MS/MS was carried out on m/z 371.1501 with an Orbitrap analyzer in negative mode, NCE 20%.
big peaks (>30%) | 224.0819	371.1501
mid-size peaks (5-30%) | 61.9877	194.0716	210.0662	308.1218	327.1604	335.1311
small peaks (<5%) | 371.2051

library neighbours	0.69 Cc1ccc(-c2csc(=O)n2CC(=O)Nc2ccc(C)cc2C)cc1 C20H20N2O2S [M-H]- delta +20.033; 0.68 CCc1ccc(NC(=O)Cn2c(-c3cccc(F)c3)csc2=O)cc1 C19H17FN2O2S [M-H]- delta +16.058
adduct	[M-H]-
neutral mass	372.1586
candidate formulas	C17H20F4N4O (+0.1 ppm), C12H26F2N6OS2 (-1.0 ppm), C11H22F2N6O6 (+1.3 ppm), C14H30ClFN4S2 (-2.9 ppm), C22H20N4O2 (-3.4 ppm); 44 CHNOPSFCl formulas within 5 ppm
formula	C22H20N4O2
smiles	Cc1cccc(NC(=O)Cn2c(=O)n(-c3ccccc3)c3ncccc32)c1C
